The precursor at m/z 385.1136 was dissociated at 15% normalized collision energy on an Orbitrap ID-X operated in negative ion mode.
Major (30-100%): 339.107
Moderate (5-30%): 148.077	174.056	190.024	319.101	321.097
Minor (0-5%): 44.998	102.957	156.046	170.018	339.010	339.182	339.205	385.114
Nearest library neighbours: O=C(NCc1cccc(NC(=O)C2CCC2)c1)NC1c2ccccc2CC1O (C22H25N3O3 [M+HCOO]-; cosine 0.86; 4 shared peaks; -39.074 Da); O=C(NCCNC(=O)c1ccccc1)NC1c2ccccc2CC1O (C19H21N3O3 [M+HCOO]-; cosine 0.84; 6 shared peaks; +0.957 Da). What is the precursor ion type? [M+HCOO]-. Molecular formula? C15H15F3N4O2. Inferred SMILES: c12ccccc1CC(O)C2NC(=O)Nc1cnn(CC(F)(F)F)c1.
